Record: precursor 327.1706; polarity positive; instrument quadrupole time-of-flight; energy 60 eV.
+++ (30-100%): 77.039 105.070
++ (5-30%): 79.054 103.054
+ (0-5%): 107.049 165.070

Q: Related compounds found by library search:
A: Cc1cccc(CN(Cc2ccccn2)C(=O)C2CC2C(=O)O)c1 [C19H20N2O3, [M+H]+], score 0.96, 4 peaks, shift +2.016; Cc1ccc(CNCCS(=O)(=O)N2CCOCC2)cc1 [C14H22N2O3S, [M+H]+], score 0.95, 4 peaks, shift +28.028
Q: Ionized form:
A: [M+H]+
Q: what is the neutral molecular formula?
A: C19H22N2O3
Q: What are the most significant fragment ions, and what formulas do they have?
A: 105.070 C8H9+, 103.054 C8H7+, 79.054 C6H7+, 77.039 C6H5+
Q: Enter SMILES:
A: Cc1ccccc1CN(C)C(=O)CNC(=O)COc1ccccc1
